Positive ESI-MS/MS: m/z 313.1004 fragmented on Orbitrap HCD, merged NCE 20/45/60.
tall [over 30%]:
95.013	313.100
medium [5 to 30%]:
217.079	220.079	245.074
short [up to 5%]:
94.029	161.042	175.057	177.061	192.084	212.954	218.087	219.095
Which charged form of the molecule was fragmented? [M+H]+. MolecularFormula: C17H16N2O2S. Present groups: benzene ring; furan; thiazole. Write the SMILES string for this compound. Cc1ccc(-c2c(C)sc(=NC(=O)c3ccco3)n2C)cc1.
